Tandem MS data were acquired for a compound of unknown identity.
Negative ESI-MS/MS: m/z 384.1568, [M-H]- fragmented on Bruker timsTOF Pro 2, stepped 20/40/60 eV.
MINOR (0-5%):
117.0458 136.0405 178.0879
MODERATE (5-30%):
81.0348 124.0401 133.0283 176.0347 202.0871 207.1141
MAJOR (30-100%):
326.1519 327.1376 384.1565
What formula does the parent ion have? C20H22N3O5-
Which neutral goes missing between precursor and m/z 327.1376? C2H3NO
Assigned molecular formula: C20H23N3O5
Rings/DBs: 11
Q: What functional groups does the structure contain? amide, benzene ring, piperidine, furan
Deduced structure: Cc1occc1C(=O)NC1CCN(C(=O)c2ccccc2OCC(N)=O)CC1
Which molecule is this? N-{1-[2-(carbamoylmethoxy)benzoyl]piperidin-4-yl}-2-methylfuran-3-carboxamide
